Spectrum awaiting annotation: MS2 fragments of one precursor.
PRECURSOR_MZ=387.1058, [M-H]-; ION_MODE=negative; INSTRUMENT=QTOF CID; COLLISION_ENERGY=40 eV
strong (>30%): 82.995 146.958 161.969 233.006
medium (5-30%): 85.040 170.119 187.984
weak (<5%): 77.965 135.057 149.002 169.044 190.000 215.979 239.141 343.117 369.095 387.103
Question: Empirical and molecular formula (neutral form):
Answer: C16H24N2O5S2
Question: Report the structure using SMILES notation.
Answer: CC(NS(=O)(=O)c1cccs1)C(=O)NC1CCCCCCC1C(=O)O
Question: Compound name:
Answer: 2-[2-(thiophene-2-sulfonamido)propanamido]cyclooctane-1-carboxylic acid
